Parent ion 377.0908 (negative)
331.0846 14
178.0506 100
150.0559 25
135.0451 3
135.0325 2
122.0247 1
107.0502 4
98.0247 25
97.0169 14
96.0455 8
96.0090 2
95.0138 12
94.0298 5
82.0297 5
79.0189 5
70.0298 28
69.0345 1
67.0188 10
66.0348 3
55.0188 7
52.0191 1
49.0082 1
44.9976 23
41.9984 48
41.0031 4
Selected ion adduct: [M+HCOO]-. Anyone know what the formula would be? C17H17ClN2O3. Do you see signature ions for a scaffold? 41.9984 = cyanate. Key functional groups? amide; lactam; benzene ring; furan; aryl chloride. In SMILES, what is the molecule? Cc1ccc(N2CC(C(=O)NCc3ccco3)CC2=O)cc1Cl. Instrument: Orbitrap ID-X, MSn scans merged into one pseudo-MS2. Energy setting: merged NCE 15/20/40/60.
